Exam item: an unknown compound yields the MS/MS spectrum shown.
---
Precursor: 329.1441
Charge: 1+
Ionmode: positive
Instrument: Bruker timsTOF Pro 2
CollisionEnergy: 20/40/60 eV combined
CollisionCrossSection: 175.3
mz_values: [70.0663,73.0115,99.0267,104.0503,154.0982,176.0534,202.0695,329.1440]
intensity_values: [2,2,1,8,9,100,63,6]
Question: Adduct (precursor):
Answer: [M+H]+
Question: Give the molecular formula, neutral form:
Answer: C17H20N4OS
Question: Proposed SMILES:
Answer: Cc1noc(CN(C)C(C)c2sc(-c3ccccc3)nc2C)n1
